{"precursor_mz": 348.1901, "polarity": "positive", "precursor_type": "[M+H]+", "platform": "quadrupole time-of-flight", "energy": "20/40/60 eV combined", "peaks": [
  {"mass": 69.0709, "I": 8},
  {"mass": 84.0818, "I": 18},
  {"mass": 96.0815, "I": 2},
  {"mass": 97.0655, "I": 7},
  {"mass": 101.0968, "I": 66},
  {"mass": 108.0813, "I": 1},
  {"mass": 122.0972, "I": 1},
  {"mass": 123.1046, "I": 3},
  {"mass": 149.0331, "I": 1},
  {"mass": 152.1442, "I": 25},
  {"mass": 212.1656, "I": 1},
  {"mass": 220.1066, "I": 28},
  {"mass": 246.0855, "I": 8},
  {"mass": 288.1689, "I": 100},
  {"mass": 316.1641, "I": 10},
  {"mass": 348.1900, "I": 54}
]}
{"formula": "C16H24F3N3O2", "smiles": "C(OC)(C(=O)N1CCCC(n2ccc(C(F)(F)F)n2)C1)C(C)CC"}
